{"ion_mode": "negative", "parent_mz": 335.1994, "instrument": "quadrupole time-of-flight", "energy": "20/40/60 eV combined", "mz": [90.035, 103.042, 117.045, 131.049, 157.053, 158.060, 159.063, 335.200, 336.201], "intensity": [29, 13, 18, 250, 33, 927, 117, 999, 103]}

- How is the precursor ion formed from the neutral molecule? [M-H]-
- Possible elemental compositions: C16H33O5P (+0.3 ppm), C21H27F3 (+0.6 ppm), C19H24N6 (+1.3 ppm), C18H28F4O (-2.8 ppm); 26 CHNOPSFCl formulas within 10 ppm
- State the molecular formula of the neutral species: C19H24N6
- From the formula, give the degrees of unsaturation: 11
- Please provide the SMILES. [nH]1cnnc1-c1cccc(NCc2cn(C)nc2C2CCCCC2)c1
